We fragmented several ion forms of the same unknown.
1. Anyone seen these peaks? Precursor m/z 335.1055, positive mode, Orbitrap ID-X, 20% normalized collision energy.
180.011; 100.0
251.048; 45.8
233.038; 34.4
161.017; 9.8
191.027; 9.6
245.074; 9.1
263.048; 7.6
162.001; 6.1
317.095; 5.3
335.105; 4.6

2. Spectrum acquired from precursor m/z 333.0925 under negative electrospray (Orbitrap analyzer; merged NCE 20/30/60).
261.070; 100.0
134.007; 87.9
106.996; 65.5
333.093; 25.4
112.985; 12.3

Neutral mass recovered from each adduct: 334.0982 from 335.1055 as [M+H]+, 334.0998 from 333.0925 as [M-H]-.
Formula: C16H18N2O4S. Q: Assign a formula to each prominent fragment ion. from the [M-H]- precursor, 261.070 C13H13N2O2S-; 134.007 C7H4NS-. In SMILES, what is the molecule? C1(N(CCC(=O)O)C(=O)c2cccc3scnc23)CCOCC1.
